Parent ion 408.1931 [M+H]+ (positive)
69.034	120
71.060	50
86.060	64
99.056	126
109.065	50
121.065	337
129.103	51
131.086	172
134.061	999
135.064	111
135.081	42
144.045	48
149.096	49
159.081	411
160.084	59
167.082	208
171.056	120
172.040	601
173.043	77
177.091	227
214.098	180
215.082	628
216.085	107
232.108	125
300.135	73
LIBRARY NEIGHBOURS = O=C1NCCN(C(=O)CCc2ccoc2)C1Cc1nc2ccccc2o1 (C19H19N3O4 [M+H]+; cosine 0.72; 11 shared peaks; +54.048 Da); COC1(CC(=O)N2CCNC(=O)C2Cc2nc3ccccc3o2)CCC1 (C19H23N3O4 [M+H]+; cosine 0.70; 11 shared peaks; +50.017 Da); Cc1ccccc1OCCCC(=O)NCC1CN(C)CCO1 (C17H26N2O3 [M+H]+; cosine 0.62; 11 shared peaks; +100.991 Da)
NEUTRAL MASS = 407.1845
CANDIDATE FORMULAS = C23H25N3O4 (+3.2 ppm), C13H23F2N9O4 (+4.2 ppm), C24H26FN3S (+6.6 ppm), C16H27F6N3S (+7.0 ppm); 105 CHNOPSFCl formulas within 10 ppm
FORMULA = C23H25N3O4
FRAGMENTS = 215.082 C12H11N2O2+; 214.098 C12H12N3O+; 177.091 C11H13O2+; 172.040 C10H6NO2+; 167.082 C8H11N2O2+; 159.081 C11H11O+; 134.061 C8H8NO+; 121.065 C8H9O+
SMILES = c1ccc2nc(CC3C(=O)NCCN3C(=O)CCCOc3ccccc3C)oc2c1
INSTRUMENT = Bruker timsTOF Pro 2
COLLISION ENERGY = 40 eV
CCS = 190.6
